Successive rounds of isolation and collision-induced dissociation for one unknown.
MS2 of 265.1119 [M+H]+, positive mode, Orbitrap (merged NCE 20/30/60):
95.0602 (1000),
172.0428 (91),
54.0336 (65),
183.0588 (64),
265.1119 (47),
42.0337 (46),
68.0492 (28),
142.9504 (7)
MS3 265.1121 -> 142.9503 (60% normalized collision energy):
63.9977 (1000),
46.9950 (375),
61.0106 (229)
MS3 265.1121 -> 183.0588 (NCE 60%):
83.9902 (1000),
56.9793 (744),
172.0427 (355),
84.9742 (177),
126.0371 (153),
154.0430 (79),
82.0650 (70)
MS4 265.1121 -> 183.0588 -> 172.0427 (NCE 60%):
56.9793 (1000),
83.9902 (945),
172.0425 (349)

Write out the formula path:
C12H17N4OS+ -(C4H6N2)-> C8H11N2OS+
Q: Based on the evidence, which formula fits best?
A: C12H16N4OS
Q: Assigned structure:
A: CC(C)c1nc(C(=O)NCc2cnn(C)c2)cs1
Q: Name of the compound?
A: N-[(1-methyl-1H-pyrazol-4-yl)methyl]-2-(propan-2-yl)-1,3-thiazole-4-carboxamide
